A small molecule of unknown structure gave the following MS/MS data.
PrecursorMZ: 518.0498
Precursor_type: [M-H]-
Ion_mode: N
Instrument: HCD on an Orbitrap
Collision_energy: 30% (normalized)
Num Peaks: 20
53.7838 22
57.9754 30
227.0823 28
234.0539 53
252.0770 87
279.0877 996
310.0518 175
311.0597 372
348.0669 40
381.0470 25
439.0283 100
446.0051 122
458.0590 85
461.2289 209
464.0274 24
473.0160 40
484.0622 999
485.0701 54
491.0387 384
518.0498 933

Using [M-H]-, the arithmetic 518.0498 + 1.0073 gives 519.0571 Da for M.
5 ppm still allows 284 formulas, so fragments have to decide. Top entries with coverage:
C18H14F5N7O2S2 0.0 ppm, 54%
C11H16Cl2F5N9O5 -0.2 ppm, 54%
C26H13N7O2S2 -0.3 ppm, 54%
C20H12F3N7O5S -0.4 ppm, 54%
C25H18ClN5O2S2 -3.8 ppm, 91%
C25H18ClN5O2S2 (-3.8 ppm, RDBE 19) gives the best fit to the product ions.
Fragment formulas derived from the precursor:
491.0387 C24H16ClN4O2S2-, loss of hydrogen cyanide (CHN)
279.0877 C15H11N4O2-, loss of C10H6ClNS2
252.0770 C14H10N3O2-, loss of C11H7ClN2S2
For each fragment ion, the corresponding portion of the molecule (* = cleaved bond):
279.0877 *c1nc(N)c(C#N)c(-c2ccc(OCCO)cc2)c1C#N
Assign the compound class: Organoheterocyclic compounds > Pyridines and derivatives > Phenylpyridines
Identification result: Capadenoson (C25H18ClN5O2S2) with SMILES N#Cc1c(N)nc(SCc2csc(-c3ccc(Cl)cc3)n2)c(C#N)c1-c1ccc(OCCO)cc1.
